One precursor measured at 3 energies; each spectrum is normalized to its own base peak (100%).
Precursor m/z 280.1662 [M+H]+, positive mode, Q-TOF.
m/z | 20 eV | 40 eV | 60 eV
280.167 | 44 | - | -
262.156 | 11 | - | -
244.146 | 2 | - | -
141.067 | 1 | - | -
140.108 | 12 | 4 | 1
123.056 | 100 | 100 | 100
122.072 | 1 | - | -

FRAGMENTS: 262.156 C14H20N3O2+, 140.108 C8H14NO+, 123.056 C6H7N2O+
FORMULA: C14H21N3O3
SMILES: Cc1cc(C(=O)N2CCCCC2CCC(=O)O)nn1C
